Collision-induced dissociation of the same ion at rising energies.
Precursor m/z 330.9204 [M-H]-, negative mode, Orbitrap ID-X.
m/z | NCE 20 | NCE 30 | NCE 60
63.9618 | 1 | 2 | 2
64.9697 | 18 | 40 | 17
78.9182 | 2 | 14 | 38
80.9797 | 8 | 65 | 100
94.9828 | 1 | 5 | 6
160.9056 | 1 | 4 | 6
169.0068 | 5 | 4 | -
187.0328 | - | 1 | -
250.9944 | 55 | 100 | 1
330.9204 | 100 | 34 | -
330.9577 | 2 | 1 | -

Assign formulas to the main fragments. 250.9944 C10H7N2O2S2-; 64.9697 HO2S-
Molecular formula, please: C10H9BrN2O2S2
Canonical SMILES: O=S(=O)(NCc1cccnc1)c1ccc(Br)s1
